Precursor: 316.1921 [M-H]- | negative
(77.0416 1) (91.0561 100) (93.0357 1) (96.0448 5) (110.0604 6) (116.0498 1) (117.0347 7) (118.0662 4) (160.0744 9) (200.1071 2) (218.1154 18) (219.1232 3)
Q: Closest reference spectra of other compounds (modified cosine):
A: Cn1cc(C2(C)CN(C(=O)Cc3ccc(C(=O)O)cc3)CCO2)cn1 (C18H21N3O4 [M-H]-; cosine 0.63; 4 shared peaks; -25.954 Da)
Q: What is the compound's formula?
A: C19H27NO3
Q: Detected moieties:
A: amide; alcohol; benzene ring
Q: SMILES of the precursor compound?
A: O=C(CC1(O)CCCCC1)NC1(c2ccccc2)CCOCC1
Q: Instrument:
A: Bruker timsTOF Pro 2
Q: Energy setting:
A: 40 eV
Q: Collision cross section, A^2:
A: 178.3
